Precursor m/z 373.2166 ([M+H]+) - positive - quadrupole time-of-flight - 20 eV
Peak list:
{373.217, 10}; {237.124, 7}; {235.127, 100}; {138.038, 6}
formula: C19H28N6S
groups: tertiary amine; thiazole; pyrimidine
smiles: CN(Cc1nccc(N)n1)C1CCCN(Cc2cnc(C3CC3)s2)CC1
name: N-[(4-aminopyrimidin-2-yl)methyl]-1-[(2-cyclopropyl-1,3-thiazol-5-yl)methyl]-N-methylazepan-4-amine
